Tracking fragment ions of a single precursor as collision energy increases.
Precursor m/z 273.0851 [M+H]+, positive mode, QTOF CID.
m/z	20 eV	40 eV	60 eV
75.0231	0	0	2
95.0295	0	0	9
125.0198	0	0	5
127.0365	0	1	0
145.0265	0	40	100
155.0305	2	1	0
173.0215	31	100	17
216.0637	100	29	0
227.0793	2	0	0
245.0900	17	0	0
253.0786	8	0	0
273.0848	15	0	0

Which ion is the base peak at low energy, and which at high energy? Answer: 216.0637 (C10H9F3NO+) and 145.0265 (C7H4F3+), respectively.
Q: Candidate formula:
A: C12H11F3N2O2
Q: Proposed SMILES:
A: O=C1CN(C(=O)c2cccc(C(F)(F)F)c2)CCN1
